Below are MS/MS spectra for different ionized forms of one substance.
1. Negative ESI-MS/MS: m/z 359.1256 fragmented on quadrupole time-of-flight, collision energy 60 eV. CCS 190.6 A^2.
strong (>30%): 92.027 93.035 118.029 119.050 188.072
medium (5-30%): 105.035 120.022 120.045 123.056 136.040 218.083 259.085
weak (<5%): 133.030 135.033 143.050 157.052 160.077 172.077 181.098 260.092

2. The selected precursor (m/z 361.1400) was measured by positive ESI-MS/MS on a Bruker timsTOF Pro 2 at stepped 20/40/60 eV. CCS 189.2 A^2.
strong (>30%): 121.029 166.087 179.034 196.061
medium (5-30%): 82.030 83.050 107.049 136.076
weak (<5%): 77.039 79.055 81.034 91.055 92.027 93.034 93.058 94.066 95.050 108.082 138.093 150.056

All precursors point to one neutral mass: 360.1329 from 359.1256 as [M-H]-; 360.1327 from 361.1400 as [M+H]+.
FORMULA	C18H20N2O6
FRAGMENTS	from the [M-H]- precursor, 188.072 C11H10NO2-, 119.050 C8H7O-, 118.029 C7H4NO-, 93.035 C6H5O-, 92.027 C6H4O-
SMILES	Cc1cc(C2(NC(=O)c3ccc(OCC(=O)O)cc3)CCOCC2)on1
